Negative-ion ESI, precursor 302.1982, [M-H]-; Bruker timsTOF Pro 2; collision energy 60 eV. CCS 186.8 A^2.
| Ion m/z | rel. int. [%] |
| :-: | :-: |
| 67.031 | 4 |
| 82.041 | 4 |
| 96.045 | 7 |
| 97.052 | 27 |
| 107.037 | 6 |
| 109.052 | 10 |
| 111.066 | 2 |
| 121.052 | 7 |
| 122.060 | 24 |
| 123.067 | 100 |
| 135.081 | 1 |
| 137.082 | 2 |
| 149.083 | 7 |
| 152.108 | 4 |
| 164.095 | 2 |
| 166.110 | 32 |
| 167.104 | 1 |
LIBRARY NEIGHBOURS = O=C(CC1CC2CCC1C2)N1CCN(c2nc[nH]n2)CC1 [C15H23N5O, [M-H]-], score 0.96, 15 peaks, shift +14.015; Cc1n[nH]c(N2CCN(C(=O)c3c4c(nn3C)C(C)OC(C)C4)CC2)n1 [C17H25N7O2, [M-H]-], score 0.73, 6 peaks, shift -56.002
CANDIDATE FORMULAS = C16H25N5O (-1.4 ppm), C15H29NO5 (+3.0 ppm), C14H30N3O2P (-6.9 ppm); 8 CHNOPSFCl formulas within 10 ppm
FORMULA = C16H25N5O
FRAGMENTS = 166.110 C7H12N5-; 123.067 C5H7N4-; 97.052 C3H5N4-
GROUPS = amide, piperazine
SMILES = Cc1n[nH]c(N2CCN(C(=O)CC3CC4CCC3C4)CC2)n1
